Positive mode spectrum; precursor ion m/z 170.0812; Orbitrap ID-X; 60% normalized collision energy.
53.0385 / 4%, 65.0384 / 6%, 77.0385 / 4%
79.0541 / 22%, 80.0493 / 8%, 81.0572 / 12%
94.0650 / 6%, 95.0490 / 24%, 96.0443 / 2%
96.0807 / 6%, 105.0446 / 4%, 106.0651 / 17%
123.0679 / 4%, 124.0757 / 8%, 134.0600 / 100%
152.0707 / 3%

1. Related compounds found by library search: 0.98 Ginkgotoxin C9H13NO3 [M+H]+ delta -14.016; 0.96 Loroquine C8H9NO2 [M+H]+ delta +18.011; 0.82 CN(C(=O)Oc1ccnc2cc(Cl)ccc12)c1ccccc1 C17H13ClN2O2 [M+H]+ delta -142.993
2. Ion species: [M+H]+
3. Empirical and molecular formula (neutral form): C8H11NO3
4. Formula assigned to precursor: C8H12NO3+
5. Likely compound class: Pyridines and derivatives / Pyridoxines
6. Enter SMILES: Cc1ncc(CO)c(CO)c1O
7. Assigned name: pyridoxine
8. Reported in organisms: Homo sapiens, Escherichia coli
